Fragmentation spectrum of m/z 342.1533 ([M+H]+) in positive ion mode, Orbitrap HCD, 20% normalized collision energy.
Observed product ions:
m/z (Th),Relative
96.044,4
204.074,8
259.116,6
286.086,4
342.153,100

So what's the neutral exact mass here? 341.1463
What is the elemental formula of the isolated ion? C15H19F3N5O+
Main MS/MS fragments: 259.116 C11H14F3N4+; 204.074 C8H9F3N3+; 96.044 C5H6NO+
Fragment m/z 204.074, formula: C8H9F3N3+
Which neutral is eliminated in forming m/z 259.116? C4H5NO
Top-ranked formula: C15H18F3N5O
Compute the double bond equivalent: 8
What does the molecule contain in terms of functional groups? tertiary amine, piperazine, pyrimidine, trifluoromethyl
Structure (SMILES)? C1CN(c2cc(C(F)(F)F)nc(C)n2)CCN1Cc1cc(C)no1
Identify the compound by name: 2-methyl-4-{4-[(3-methyl-1,2-oxazol-5-yl)methyl]piperazin-1-yl}-6-(trifluoromethyl)pyrimidine
